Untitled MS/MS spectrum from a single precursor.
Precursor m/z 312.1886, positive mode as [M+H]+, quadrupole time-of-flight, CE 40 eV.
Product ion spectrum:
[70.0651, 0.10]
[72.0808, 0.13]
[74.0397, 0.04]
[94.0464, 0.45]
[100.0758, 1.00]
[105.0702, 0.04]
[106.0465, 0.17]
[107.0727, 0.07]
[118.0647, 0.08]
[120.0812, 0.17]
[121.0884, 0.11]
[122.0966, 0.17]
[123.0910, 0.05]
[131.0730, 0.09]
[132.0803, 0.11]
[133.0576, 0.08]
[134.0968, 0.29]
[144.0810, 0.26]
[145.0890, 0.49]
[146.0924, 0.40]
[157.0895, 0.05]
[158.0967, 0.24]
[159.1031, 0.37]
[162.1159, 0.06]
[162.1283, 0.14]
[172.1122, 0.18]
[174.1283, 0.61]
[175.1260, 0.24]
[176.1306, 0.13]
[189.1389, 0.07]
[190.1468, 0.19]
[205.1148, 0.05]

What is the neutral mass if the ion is [M+H]+? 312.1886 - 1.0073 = 311.1813 Da.
My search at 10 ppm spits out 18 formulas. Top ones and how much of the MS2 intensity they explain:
C16H23F2N3O +1.3 ppm, 84%
C11H21N9O2 -1.6 ppm, 64%
C16H26FN3S -5.9 ppm, 62%
C9H26N7O3P -6.9 ppm, 74%
C11H26FN5O2S +7.1 ppm, 60%
m/z 94.0464 is explained by C16H23F2N3O as C3H6F2N+; no subformula of C9H26N7O3P matches it.
C16H23F2N3O accounts for the largest share of fragment intensity and is selected (+1.3 ppm, RDBE 6).
Here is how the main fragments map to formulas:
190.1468 C12H18N2+, loss of C4H6F2NO
175.1260 C8H16FN2O+, loss of C8H8FN
159.1031 C11H13N+, loss of C5H11F2N2O
158.0967 C11H12N+, loss of C5H12F2N2O
145.0890 C10H11N+, loss of C6H13F2N2O
144.0810 C10H10N+, loss of C6H14F2N2O
134.0968 C9H12N+, loss of C7H12F2N2O
100.0758 C5H10NO+, loss of C11H14F2N2
94.0464 C3H6F2N+, loss of C13H18N2O
Bond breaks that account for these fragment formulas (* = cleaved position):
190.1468 *N1Cc2ccccc2N(C)CC1CC
159.1031 *c1ccccc1N(C)CC(*)CC
158.0967 *c1ccccc1N(C)CC(*)CC
134.0968 *Cc1ccccc1N(C)C*
Structure: CCC1CN(C)c2ccccc2CN1C(=O)C(N)CC(F)F (C16H23F2N3O).
